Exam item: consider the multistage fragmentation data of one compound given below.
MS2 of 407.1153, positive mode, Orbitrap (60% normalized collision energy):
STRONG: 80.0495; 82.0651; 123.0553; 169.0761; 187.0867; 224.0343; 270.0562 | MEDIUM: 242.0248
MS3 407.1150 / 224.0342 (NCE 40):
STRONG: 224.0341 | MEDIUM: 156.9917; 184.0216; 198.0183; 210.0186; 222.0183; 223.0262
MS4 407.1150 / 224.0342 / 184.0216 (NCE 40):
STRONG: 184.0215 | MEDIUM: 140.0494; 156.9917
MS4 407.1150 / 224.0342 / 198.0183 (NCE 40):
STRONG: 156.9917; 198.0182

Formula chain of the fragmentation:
C19H18F3N4OS+, minus C8H10FN3O gives C11H8F2NS+, minus F2H2 gives C11H6NS+
C19H18F3N4OS+, minus C8H10FN3O gives C11H8F2NS+, minus C2H2 gives C9H6F2NS+
1. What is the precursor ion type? [M+H]+
2. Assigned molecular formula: C19H17F3N4OS
3. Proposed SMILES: FC(F)(F)c1ccc2sc(C3CCN(c4ccncc4C(N)=O)CC3)nc2c1
